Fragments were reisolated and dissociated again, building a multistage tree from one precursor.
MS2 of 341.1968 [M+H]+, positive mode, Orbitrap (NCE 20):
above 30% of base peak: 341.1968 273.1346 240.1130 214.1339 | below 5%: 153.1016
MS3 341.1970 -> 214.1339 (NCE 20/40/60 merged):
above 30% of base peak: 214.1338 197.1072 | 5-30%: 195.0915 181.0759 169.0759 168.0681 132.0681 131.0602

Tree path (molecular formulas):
C19H25N4O2+ -(C6H9NO2)-> C13H16N3+
Which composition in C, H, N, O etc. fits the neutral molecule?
C19H24N4O2
Elucidated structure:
O=C(NCC1CCCO1)N1CCC(c2ccc3cccnc3n2)CC1
